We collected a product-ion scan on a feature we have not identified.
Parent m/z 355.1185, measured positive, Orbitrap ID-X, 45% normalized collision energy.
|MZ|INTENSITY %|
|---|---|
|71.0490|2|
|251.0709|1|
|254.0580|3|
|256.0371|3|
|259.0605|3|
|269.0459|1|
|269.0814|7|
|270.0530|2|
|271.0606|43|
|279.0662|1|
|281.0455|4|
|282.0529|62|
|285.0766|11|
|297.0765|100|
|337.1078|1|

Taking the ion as [M+H]+, the neutral mass is 355.1185 - 1.0073 = 354.1112 Da.
Candidates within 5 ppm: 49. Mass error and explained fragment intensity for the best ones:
C20H18O6 +2.5 ppm, 99%
C12H19F5O6 +2.9 ppm, 98%
C18H20F2O3S +3.1 ppm, 99%
Candidate C20H18O6 preferred (+2.5 ppm, RDBE 12); candidates such as C18H20F2O3S achieve the same coverage only with more heteroatom kinds.
Product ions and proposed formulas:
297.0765 C17H13O5+, loss of C3H6O
285.0766 C16H13O5+, loss of C4H6O
282.0529 C16H10O5+, loss of C4H9O
281.0455 C16H9O5+, loss of C4H10O
271.0606 C15H11O5+, loss of C5H8O
269.0814 C16H13O4+, loss of C4H6O2
The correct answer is Chaetoxanthone B, C20H18O6, SMILES COc1cccc2oc3cc4c(c(O)c3c(=O)c12)C1CCCC(C)(O4)O1.
Which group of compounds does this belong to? Benzopyrans / 1-benzopyrans
